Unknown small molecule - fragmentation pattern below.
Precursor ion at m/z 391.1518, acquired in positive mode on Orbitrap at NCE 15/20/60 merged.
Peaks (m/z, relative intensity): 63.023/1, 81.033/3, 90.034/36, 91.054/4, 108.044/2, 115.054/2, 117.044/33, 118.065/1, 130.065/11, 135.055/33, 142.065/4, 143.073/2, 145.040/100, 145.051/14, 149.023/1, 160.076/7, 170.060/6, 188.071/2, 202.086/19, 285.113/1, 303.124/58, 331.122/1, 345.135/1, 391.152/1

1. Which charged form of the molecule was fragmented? [M+H]+
2. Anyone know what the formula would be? C20H18N6O3
3. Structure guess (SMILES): COC(=O)C(Cc1c[nH]c2ccccc12)NC(=O)c1cccc(-n2cnnn2)c1
